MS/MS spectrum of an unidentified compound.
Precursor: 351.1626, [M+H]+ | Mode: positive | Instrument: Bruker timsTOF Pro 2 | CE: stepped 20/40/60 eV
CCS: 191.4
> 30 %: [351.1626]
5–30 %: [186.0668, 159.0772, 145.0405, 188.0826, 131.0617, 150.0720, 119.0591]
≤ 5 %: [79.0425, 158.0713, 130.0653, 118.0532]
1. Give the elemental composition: C20H19FN4O
2. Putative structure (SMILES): Cc1c(C(=O)N2CCc3cccc(F)c3C2C)cnn1-c1ccncc1
